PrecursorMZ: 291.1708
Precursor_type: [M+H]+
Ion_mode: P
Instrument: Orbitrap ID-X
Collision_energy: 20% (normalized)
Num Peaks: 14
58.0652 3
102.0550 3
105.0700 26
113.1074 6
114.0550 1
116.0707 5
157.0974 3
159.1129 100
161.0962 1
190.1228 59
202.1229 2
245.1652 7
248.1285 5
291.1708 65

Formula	C16H22N2O3
Smiles	C(=O)(O)CN1CCCN(C(=O)C(C)c2ccccc2)CC1
